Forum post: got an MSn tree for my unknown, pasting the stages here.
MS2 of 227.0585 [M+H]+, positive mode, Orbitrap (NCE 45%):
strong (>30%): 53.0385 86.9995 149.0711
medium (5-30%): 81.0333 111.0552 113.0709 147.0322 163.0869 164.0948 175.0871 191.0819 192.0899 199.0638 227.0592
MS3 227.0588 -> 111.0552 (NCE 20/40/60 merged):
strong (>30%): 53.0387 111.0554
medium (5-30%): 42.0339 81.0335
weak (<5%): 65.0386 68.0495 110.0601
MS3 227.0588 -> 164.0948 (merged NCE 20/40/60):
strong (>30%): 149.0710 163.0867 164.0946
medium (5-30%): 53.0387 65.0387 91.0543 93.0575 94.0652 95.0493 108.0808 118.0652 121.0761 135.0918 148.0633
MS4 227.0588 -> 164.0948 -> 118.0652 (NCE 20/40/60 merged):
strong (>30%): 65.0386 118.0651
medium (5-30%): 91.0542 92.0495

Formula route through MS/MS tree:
C10H12ClN2O2+ -(CClO)-> C9H12N2O+ -(CH4NO)-> C8H8N+
Formula	C10H11ClN2O2
Class	Organoheterocyclic compounds / Pyrazolopyrazoles
Smiles	Cc1c(C)n2c(CCl)c(C)c(=O)n2c1=O
Name	Monochlorobimane
